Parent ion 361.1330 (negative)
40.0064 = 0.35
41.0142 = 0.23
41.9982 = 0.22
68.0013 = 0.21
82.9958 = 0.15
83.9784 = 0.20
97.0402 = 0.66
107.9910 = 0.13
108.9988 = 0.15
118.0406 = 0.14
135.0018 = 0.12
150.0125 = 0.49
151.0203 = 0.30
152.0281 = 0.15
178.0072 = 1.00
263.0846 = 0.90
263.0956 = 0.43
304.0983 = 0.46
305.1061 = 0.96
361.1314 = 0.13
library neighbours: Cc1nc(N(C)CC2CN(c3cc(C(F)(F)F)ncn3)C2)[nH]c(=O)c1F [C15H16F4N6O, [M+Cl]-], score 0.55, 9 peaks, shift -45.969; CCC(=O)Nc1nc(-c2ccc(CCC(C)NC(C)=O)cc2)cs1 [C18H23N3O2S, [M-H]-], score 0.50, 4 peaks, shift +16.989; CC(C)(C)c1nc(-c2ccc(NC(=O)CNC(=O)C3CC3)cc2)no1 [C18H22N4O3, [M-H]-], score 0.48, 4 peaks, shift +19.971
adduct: [M-H]-
neutral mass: 362.1413
candidate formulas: C14H26ClF3N2OS (-1.0 ppm), C17H22N4O3S (-2.7 ppm), C16H30Cl2F2S (-2.9 ppm), C13H18N10OS (+4.7 ppm); 47 CHNOPSFCl formulas within 5 ppm
formula: C17H22N4O3S
fragments: 305.1061 C14H17N4O2S-, 263.0846 C13H15N2O2S-, 178.0072 C7H4N3OS-, 150.0125 C6H4N3S-, 97.0402 C4H5N2O-
diagnostic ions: 41.9982 = cyanate
smiles: CCc1nnc(-c2cc(NC(=O)C3CCN(C(C)=O)CC3)c(C)s2)o1
name: 1-ACETYL-N-[5-(5-ETHYL-1,3,4-OXADIAZOL-2-YL)-2-METHYLTHIOPHEN-3-YL]PIPERIDINE-4-CARBOXAMIDE
instrument: Orbitrap ID-X, MSn scans merged into one pseudo-MS2
collision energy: stepped or merged NCE 20/30/40/60
